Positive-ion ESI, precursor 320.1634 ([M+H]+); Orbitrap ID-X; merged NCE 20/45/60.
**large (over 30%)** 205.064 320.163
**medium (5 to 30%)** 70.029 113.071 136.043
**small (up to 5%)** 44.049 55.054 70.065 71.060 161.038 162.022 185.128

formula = C13H25N3O4S
smiles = CC1(C)COCCN1CCNC(=O)N1CCS(=O)(=O)CC1
